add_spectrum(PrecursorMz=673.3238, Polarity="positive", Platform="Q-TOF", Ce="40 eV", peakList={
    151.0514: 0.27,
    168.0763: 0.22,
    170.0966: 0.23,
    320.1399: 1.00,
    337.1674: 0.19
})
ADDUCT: [2M+H]+
NEUTRAL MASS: 336.1586
FORMULA: C19H20N4O2
FRAGMENTS: 320.1399 C19H18N3O2+, 170.0966 C12H12N+, 151.0514 C7H7N2O2+
SMILES: n1c(C(=O)NC(CN)c2ccc3ccccc3c2)cc2n1CCCO2
